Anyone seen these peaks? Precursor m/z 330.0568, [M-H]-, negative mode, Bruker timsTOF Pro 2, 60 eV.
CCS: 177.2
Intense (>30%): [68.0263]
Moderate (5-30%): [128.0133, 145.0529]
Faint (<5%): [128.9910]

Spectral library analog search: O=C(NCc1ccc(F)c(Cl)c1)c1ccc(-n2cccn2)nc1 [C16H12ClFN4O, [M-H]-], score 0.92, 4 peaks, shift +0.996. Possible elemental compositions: C15H11ClFN5O (+1.4 ppm), C15H10F5NO2 (+2.7 ppm), C9H12F3N3O7 (+4.1 ppm), C10H11ClF5N5 (+5.3 ppm), C12H21Cl2FNO2P (-9.1 ppm); 80 CHNOPSFCl formulas within 10 ppm. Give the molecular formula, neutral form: C15H11ClFN5O. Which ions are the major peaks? 128.0133 C8H2NO-, 68.0263 C2H2N3-. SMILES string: c1(Cl)cc(CNC(=O)c2ccnc(-n3cncn3)c2)ccc1F.
